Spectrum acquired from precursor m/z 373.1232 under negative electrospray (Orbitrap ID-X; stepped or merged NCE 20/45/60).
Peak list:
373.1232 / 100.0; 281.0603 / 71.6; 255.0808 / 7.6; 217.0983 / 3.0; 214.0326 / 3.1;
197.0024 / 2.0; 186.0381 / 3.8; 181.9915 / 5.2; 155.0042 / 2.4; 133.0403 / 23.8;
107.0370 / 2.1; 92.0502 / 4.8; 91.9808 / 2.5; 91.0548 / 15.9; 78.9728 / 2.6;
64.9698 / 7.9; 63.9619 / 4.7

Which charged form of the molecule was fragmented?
[M-H]-
Predicted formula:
C19H22N2O4S
Proposed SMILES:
O=C(Cc1ccccc1)Nc1ccc(S(=O)(=O)NCC2CCCO2)cc1
